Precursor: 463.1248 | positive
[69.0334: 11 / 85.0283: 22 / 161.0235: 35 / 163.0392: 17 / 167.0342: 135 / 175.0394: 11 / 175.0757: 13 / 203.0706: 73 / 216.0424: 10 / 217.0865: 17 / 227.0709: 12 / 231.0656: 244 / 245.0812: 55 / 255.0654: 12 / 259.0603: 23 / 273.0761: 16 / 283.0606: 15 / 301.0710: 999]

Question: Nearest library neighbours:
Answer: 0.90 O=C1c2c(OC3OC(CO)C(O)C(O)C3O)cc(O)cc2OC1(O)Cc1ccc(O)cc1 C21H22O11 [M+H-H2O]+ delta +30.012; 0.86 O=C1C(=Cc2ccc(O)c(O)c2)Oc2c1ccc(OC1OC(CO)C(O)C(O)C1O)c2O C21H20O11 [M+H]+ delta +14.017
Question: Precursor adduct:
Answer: [M+H]+
Question: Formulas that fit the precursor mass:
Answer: C23H21ClF6O (-2.1 ppm), C22H22O11 (+2.8 ppm), C13H24F6N4O3S2 (-4.1 ppm); 182 CHNOPSFCl formulas within 5 ppm
Question: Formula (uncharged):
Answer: C22H22O11
Question: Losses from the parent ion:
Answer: C6H10O5 (an anhydrohexose) to 301.0710
Question: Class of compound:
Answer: Phenylpropanoids and polyketides > Isoflavonoids > O-methylated isoflavonoids
Question: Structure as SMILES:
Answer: COc1cc(O)c2c(=O)c(-c3ccc(O)cc3OC3OC(CO)C(O)C(O)C3O)coc2c1
Question: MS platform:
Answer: Orbitrap ID-X
Question: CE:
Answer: merged NCE 15/20/60
